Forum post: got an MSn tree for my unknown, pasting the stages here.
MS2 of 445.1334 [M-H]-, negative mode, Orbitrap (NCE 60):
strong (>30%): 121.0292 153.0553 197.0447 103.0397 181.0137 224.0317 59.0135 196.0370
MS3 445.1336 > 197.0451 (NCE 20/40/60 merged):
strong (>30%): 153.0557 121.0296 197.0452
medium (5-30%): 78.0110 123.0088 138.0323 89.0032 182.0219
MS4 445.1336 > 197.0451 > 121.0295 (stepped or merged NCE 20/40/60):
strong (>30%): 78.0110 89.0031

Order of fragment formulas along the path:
C19H25O12- -(C10H16O7)-> C9H9O5- -(C2H4O3)-> C7H5O2-
formula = C19H26O12
class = Tannins / Hydrolyzable tannins
smiles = COc1cc(C(=O)OCC2OC(OC(C)(C)C(=O)O)C(O)C(O)C2O)cc(OC)c1O
